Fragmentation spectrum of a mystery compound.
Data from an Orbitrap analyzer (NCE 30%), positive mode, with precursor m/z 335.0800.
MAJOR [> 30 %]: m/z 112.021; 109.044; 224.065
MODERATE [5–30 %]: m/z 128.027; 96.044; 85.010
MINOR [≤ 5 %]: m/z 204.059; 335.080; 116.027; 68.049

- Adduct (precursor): [M+H]+
- What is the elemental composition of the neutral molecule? C15H15FN4S2
- Which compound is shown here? 3-[(2-fluorobenzyl)sulfanyl]-5-methyl-N-(2-thienylmethyl)-4H-1,2,4-triazol-4-amine
- Structure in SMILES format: Cc1nnc(SCc2ccccc2F)n1NCc1cccs1
